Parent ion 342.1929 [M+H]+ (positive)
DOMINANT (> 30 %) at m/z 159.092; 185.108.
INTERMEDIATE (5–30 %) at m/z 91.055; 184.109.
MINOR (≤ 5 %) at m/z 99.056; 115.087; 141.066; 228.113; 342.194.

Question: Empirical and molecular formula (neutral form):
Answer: C18H23N5O2
Question: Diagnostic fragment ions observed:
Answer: 91.055 = benzyl/tropylium
Question: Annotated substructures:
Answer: lactam, urea, benzene ring, pyrazole
Question: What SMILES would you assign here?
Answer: CC(NC(=O)N1CCNC(=O)CC1)c1cnn(Cc2ccccc2)c1
Question: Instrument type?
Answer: Bruker timsTOF Pro 2
Question: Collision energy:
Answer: 20 eV
Question: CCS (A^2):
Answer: 179.1
